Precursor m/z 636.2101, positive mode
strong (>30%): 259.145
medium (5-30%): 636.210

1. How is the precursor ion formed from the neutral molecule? [M+H]+
2. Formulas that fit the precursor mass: C29H32F3N5O6S (+0.4 ppm), C28H39ClN7O2PS2 (-0.7 ppm), C28H35Cl2F4N5O3 (-3.9 ppm); 430 CHNOPSFCl formulas within 5 ppm
3. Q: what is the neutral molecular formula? C29H32F3N5O6S
4. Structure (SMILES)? Cc1cc(N2C(=O)NC(=O)C2(C)C)cc(C)c1CCS(=O)(=O)N1CCC2(CC1)N=C(c1ccc(OC(F)(F)F)cc1)NC2=O
5. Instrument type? Orbitrap ID-X
6. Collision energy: NCE 20
